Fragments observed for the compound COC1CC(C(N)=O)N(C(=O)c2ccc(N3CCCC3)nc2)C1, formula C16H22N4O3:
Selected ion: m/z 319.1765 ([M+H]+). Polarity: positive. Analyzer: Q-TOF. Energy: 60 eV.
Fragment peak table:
70.0668:11 77.0396:4 78.0351:13 91.0551:4 92.0510:4 103.0551:4 105.0474:9 118.0657:4 119.0625:8 120.0809:60 130.0659:10 132.0686:9 133.0404:5 147.0922:14 148.0998:14 175.0873:100
